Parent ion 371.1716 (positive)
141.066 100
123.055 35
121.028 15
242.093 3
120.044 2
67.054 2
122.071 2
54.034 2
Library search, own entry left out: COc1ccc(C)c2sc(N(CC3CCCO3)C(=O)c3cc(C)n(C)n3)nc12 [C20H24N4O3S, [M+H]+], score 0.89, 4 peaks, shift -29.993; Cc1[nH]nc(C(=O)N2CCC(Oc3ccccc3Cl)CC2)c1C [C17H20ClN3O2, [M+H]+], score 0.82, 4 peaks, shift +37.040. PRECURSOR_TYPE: [M+H]+. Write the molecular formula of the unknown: C19H22N4O4. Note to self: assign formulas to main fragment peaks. 123.055 C6H7N2O+, 121.028 C7H5O2+. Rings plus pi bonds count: 11. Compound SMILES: Cc1cc(C(=O)Nc2ccc(C(=O)N3CCC(C(=O)O)CC3)cc2)nn1C. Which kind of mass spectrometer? Orbitrap ID-X. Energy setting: NCE 60.
